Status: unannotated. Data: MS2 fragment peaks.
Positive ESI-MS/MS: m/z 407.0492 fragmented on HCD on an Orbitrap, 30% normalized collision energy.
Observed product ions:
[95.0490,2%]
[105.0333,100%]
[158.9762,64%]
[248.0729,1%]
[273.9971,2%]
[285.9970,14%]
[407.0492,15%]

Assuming [M+H]+, what neutral mass results? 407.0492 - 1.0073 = 406.0419 Da.
Mass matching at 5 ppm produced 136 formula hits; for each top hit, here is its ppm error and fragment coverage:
C10H12Cl2N10O4 -0.2 ppm, 100%
C18H16Cl2N4OS -0.7 ppm, 100%
C12H15Cl2F3N4O4 -0.8 ppm, 100%
While C18H16Cl2N4OS and C10H12Cl2N10O4 explain an equal share of the peaks, the assignment goes to C18H16Cl2N4OS (-0.7 ppm, RDBE 12).
So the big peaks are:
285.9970 C11H10Cl2N3S+, loss of C7H7NO
158.9762 C7H5Cl2+, loss of C11H12N4OS
105.0333 C7H5O+, loss of C11H12Cl2N4S; benzoyl
Which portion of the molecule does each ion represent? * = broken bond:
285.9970 *Cc1nnc(SCc2ccc(Cl)c(Cl)c2)n1C
158.9762 *Cc1ccc(Cl)c(Cl)c1
105.0333 *C(=O)c1ccccc1
So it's Cn1c(CNC(=O)c2ccccc2)nnc1SCc1ccc(Cl)c(Cl)c1, which fits C18H16Cl2N4OS.
